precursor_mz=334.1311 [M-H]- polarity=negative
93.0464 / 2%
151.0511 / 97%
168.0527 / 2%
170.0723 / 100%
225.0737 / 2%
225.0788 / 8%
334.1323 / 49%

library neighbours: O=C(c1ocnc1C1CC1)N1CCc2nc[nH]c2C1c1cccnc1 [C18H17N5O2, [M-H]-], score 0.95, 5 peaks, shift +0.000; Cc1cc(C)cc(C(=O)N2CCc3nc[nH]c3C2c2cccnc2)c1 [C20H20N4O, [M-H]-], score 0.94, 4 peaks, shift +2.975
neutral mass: 335.1382
formula: C18H17N5O2
smiles: O=C(c1cnc(C2CC2)o1)N1CCc2nc[nH]c2C1c1cccnc1
instrument: Bruker timsTOF Pro 2
collision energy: 20 eV
ccs: 181.9
